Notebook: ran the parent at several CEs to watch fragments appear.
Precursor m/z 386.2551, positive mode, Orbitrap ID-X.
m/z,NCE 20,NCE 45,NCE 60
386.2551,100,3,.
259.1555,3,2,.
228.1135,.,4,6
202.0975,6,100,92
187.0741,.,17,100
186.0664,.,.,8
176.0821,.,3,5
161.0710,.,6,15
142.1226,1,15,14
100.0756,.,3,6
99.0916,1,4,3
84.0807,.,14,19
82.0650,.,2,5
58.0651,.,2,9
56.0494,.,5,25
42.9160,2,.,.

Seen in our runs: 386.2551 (C21H32N5O2+) tops the low-energy scan, 187.0741 (C10H9N3O+) tops the high-energy scan.
Adduct: [M+H]+
Fragments: 202.0975 C11H12N3O+, 187.0741 C10H9N3O+, 161.0710 C9H9N2O+, 142.1226 C8H16NO+, 84.0807 C5H10N+, 56.0494 C3H6N+
Formula: C21H31N5O2
Smiles: COc1cccc2ncnc(N3CCN(CC4CN(C(C)C)CCO4)CC3)c12
Name: 5-methoxy-4-(4-{[4-(propan-2-yl)morpholin-2-yl]methyl}piperazin-1-yl)quinazoline
